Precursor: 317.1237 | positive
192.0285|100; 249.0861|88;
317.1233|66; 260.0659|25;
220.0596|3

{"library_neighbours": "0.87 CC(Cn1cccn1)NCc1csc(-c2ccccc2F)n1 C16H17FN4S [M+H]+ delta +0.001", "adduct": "[M+H]+", "formula": "C16H17FN4S", "fragments": "249.0861 C13H14FN2S+; 192.0285 C10H7FNS+", "smiles": "CC(Cn1cccn1)NCc1csc(-c2ccc(F)cc2)n1", "instrument": "Bruker timsTOF Pro 2", "collision_energy": "20 eV", "ccs": "174.9"}
